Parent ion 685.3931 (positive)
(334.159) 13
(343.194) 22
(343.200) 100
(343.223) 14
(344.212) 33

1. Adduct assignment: [2M+H]+
2. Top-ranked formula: C20H26N2O3
3. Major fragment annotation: 343.200 C20H27N2O3+
4. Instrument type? Bruker timsTOF Pro 2
5. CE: 20 eV
6. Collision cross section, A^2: 249.4
